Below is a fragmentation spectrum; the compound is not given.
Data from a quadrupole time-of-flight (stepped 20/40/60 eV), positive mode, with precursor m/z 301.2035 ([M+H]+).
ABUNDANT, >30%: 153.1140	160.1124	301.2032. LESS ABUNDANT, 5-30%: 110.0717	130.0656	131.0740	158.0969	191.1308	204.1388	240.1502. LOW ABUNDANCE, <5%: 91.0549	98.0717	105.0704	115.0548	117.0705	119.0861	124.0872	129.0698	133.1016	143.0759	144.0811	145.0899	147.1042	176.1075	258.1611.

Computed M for [M+H]+: 301.2035 - 1.0073 = 300.1962
10 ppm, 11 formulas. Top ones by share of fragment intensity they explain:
C14H25FN4O2 +0.2 ppm, 65%
C15H29N2O2P -1.5 ppm, 25%
C17H24N4O +4.0 ppm, 98%
C14H28N4OS -7.2 ppm, 43%
C10H21FN10 +9.2 ppm, 85%
Fragment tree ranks C17H24N4O first (+4.0 ppm, RDBE 8).
With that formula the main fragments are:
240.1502 C15H18N3+, loss of C2H7NO
204.1388 C13H18NO+, loss of C4H7N3
160.1124 C11H14N+, loss of C6H11N3O
158.0969 C11H12N+, loss of C6H13N3O
153.1140 C7H13N4+, loss of C10H12O
131.0740 C9H9N+, loss of C8H16N3O
130.0656 C9H8N+, loss of C8H17N3O
110.0717 C5H8N3+, loss of C12H17NO
105.0704 C8H9+, loss of C9H16N4O
Proposed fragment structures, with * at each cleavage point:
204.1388 *CN1CCOC(c2ccc(CC)cc2)C1
110.0717 *Cc1n[nH]c(CC)n1
105.0704 *c1ccc(CC)cc1
Candidate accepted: C1COC(c2ccc(CC)cc2)CN1Cc1n[nH]c(CC)n1, C17H24N4O.
